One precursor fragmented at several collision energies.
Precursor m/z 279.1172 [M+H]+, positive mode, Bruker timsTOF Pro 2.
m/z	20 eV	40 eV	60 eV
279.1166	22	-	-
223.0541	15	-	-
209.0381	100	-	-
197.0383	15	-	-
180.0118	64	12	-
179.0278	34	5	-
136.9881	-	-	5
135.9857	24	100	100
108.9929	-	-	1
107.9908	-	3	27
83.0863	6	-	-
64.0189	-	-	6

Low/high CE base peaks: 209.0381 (C9H9N2O2S+) / 135.9857 (C6H2NOS+).
- Propose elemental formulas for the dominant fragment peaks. 223.0541 C10H11N2O2S+, 209.0381 C9H9N2O2S+, 197.0383 C8H9N2O2S+, 180.0118 C8H6NO2S+, 179.0278 C8H7N2OS+, 135.9857 C6H2NOS+, 107.9908 C5H2NS+
- Which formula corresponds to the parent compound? C14H18N2O2S
- Structure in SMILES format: CC(C)(C)C1CN(C(=O)c2cscc2C#N)CCO1
